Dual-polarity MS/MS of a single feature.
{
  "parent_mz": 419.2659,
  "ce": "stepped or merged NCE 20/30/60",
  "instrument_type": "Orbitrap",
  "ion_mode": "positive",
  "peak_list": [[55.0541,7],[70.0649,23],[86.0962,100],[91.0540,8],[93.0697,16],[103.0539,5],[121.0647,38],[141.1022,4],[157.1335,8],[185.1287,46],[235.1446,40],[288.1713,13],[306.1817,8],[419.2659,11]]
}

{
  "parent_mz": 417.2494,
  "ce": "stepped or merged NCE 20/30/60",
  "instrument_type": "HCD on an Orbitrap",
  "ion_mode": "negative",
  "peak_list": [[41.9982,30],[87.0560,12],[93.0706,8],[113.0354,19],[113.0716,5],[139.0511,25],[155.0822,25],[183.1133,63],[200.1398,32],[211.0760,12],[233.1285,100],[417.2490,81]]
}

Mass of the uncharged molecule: 418.2586 from 419.2659 as [M+H]+, 418.2567 from 417.2494 as [M-H]-.
Q: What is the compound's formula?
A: C22H34N4O4
Q: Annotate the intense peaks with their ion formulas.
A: from the [M-H]- precursor, 233.1285 C13H17N2O2-; 200.1398 C9H18N3O2-; 183.1133 C9H15N2O2-; 139.0511 C6H7N2O2-; 41.9982 CNO-
Q: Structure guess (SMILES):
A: CC=CC=CC=CC(=O)N(C)C(C(=O)NC(C)C(=O)N1CCCC1C(N)=O)C(C)C
